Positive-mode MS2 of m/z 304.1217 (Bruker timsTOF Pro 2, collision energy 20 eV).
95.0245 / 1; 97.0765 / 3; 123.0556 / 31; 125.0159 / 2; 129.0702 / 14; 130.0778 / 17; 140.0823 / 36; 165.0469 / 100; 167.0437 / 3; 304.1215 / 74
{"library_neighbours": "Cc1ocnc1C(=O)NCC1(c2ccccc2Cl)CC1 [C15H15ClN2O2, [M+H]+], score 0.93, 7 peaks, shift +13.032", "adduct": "[M+H]+", "neutral_mass": "303.1138", "formula": "C16H18ClN3O", "precursor_ion": "C16H19ClN3O+", "diagnostic_ions": "125.0159 = chlorobenzyl", "smiles": "CCn1cc(C(=O)NC2CC(c3ccccc3Cl)C2)cn1"}
